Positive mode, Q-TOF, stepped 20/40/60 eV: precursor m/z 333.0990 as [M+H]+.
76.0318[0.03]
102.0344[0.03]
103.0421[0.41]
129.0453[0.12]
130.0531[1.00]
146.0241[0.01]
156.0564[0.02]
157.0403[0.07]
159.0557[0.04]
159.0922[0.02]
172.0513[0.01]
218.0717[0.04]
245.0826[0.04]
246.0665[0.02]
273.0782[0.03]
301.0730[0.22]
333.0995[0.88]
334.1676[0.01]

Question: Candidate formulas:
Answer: C9H14FN8O3P (+2.0 ppm), C18H12N4O3 (+2.4 ppm), C14H16F3N2O2P (+4.7 ppm), C11H21FO8S (-7.2 ppm), C18H15ClF2N2 (+7.7 ppm); 78 CHNOPSFCl formulas within 10 ppm
Question: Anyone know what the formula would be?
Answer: C18H12N4O3
Question: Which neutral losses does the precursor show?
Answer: CH4O (methanol) to 301.0730
Question: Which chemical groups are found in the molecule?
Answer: ester, methoxy, benzene ring, pyridine
Question: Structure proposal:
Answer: COC(=O)c1cccc(-c2noc(-c3ccnc4ccncc34)n2)c1
